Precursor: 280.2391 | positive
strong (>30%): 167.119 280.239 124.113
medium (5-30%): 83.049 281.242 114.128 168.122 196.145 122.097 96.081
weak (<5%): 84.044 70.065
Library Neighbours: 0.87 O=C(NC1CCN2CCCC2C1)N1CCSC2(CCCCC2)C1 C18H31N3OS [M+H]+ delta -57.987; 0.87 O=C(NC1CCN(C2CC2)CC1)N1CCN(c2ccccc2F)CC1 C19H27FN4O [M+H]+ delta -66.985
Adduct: [M+H]+
Formula: C16H29N3O
Smiles: CC1(C)CN(C(=O)NC2CCN(C3CC3)CC2)C1(C)C
Instrument: Bruker timsTOF Pro 2
Collision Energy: stepped 20/40/60 eV
Ccs: 170.0
